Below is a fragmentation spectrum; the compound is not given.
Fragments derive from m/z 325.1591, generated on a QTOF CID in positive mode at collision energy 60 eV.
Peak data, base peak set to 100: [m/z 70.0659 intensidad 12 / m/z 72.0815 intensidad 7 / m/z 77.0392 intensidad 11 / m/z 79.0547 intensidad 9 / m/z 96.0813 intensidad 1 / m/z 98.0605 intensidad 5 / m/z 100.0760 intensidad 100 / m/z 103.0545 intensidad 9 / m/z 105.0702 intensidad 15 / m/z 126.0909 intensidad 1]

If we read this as [M+H]+, the neutral should be 325.1591 - 1.0073 = 324.1518 Da.
Taking C16H24N2O3S from the 38 candidates at 10 ppm (+3.3 ppm error, RDBE 6).
The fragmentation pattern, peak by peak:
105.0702 C8H9+, loss of C8H16N2O3S
103.0545 C8H7+, loss of C8H18N2O3S
100.0760 C5H10NO+, loss of C11H15NO2S; methylene-morpholinium
98.0605 C5H8NO+, loss of C11H17NO2S
79.0547 C6H7+, loss of C10H18N2O3S
77.0392 C6H5+, loss of C10H20N2O3S; phenyl
72.0815 C4H10N+, loss of C12H15NO3S
70.0659 C4H8N+, loss of C12H17NO3S
Substructures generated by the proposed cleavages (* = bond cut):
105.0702 *c1ccccc1CC
103.0545 *c1ccccc1CC
100.0760 *CN1CCOCC1
98.0605 *CN1CCOCC1
All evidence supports C16H24N2O3S with the connectivity CCc1ccccc1S(=O)(=O)N1CC(CN2CCOCC2)C1.
